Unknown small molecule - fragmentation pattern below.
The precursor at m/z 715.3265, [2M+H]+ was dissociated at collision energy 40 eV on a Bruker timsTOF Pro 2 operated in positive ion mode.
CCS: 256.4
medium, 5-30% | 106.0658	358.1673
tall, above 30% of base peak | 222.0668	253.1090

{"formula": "C21H19N5O", "smiles": "CN(CCc1ccncc1)C(=O)c1cnn2c(-c3ccccc3)ccnc12"}
